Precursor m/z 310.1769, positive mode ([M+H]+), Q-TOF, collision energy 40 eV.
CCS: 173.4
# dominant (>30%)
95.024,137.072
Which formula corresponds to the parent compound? C15H23N3O4. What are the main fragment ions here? 137.072 C7H9N2O+, 95.024 C4H3N2O+. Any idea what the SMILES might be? C1(CNC(=O)c2ccn(C(C)C)n2)(CC(=O)O)CCOCC1.
